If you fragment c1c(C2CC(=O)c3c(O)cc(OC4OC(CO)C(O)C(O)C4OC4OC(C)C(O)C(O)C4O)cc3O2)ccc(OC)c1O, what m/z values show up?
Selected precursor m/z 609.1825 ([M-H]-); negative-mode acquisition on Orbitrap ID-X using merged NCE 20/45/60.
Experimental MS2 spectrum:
strong (>30%): 301.070
medium (5-30%): 134.037 151.004 164.012 199.040 242.058 286.047 609.181
